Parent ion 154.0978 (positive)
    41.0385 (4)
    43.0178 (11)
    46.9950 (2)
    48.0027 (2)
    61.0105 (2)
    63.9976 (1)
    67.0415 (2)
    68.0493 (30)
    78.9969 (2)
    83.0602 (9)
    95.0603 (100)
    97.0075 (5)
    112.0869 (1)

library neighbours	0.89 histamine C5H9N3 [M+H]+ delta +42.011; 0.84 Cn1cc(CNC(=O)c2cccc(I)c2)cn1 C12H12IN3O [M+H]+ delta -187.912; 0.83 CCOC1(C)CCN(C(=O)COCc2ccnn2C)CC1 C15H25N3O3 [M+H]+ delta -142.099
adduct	[M+H]+
formula	C7H11N3O
fragments	95.0603 C5H7N2+; 83.0602 C4H7N2+; 68.0493 C4H6N+; 43.0178 C2H3O+
np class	Alkaloids; Histidine alkaloids
smiles	C(Cc1cnc[nH]1)NC(C)=O
name	N-Acetylhistamine
reported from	Spinacia oleracea, Caenorhabditis elegans
instrument	Orbitrap ID-X
collision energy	60% (normalized)
